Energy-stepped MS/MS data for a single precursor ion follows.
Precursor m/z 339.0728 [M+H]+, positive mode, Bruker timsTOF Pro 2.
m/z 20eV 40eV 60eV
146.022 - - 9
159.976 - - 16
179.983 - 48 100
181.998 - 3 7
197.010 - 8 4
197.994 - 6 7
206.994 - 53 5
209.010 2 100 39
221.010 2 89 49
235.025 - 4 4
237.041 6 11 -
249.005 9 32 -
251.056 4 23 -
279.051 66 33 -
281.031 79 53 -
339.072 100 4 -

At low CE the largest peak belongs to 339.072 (C13H15ClF3N2O3+); by high CE, 179.983 (C6H2ClF3N+) is largest.
Q: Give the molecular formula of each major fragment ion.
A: 281.031 C10H9ClF3N2O2+, 279.051 C11H11ClF3N2O+, 251.056 C10H11ClF3N2+, 249.005 C9H5ClF3N2O+, 237.041 C9H9ClF3N2+, 221.010 C8H5ClF3N2+, 209.010 C7H5ClF3N2+, 206.994 C7H3ClF3N2+
Q: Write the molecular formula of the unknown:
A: C13H14ClF3N2O3
Q: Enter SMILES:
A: O=C(OC)C1CN(c2ncc(C(F)(F)F)cc2Cl)CC(C)O1
